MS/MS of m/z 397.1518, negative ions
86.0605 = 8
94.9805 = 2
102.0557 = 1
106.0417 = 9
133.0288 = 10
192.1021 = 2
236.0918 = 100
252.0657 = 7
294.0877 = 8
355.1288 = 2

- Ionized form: [M-H]-
- Formulas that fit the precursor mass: C11H24FN8O5P (-0.1 ppm), C20H22N4O5 (+0.1 ppm), C14H27ClF4N2O4 (-1.2 ppm), C19H25F2N2O3P (+5.0 ppm); 60 CHNOPSFCl formulas within 5 ppm
- Formula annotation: C20H22N4O5
- Note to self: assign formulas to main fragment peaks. 294.0877 C16H12N3O3-; 236.0918 C12H14NO4-; 86.0605 C4H8NO-
- What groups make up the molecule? ester, amide, guanidine, benzene ring
- Name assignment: Camostat Mesilate
- Putative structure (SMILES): C(C(=O)OCC(=O)N(C)C)c1ccc(OC(=O)c2ccc(N=C(N)N)cc2)cc1
- Instrument: Orbitrap ID-X
- Which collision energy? NCE 30
